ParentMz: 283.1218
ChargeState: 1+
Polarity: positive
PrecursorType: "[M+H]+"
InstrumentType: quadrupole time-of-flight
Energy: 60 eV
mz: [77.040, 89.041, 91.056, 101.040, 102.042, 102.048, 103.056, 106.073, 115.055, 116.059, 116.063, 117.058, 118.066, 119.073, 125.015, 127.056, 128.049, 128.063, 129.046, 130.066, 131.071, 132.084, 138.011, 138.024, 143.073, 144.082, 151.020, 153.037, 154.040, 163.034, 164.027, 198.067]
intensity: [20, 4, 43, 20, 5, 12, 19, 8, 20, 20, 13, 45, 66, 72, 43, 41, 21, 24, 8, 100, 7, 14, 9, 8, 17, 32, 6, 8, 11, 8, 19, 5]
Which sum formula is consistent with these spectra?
C14H19ClN2O2
Structure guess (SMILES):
CC(C)(N)C(=O)N1CCOC(c2ccccc2Cl)C1
